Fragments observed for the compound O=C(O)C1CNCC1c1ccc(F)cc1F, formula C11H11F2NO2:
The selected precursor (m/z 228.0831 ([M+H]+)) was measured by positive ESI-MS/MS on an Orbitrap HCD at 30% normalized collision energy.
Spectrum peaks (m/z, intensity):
[210.073:1.00] = C11H10F2NO+
[182.078:0.92] = C10H10F2N+
[181.046:0.26] = C10H7F2O+
[165.051:0.22] = C10H7F2+
[168.062:0.16] = C9H8F2N+
[228.083:0.12] = C11H12F2NO2+
[153.051:0.11] = C9H7F2+
[156.062:0.11] = C8H8F2N+
